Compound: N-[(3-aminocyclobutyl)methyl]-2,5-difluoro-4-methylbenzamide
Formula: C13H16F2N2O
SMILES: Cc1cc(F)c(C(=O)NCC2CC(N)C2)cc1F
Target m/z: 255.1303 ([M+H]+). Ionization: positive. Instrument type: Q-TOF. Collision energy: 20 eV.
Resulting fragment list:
large [>30%]:
155.0308 / 238.1042 / 255.1304
medium [5-30%]:
172.0577 / 184.0573
small [<5%]:
67.0546
CCS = 160.3
